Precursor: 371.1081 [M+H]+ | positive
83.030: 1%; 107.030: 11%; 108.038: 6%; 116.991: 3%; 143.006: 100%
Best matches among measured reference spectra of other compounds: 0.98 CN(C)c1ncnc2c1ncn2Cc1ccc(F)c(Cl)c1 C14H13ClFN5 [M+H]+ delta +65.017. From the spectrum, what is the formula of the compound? C19H16ClFN4O. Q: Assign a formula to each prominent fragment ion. 143.006 C7H5ClF+, 108.038 C7H5F+, 107.030 C7H4F+. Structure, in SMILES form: c1ccc2c(c1)c1nc(CCC)nn1c(=O)n2Cc1ccc(F)cc1Cl. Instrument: Bruker timsTOF Pro 2. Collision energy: 60 eV. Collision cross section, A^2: 186.2.
